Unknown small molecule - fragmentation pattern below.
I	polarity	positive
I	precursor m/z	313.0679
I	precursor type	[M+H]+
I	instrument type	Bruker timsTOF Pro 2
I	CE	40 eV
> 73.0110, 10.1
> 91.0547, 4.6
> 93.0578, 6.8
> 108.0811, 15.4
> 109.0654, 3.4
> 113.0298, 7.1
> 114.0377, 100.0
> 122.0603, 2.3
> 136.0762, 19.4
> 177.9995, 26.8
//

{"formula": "C13H16N2O3S2", "smiles": "c1c(CC)ccc(O)c1NS(=O)(=O)c1sc(C)nc1C", "name": "N-(5-ethyl-2-hydroxyphenyl)-2,4-dimethyl-1,3-thiazole-5-sulfonamide"}
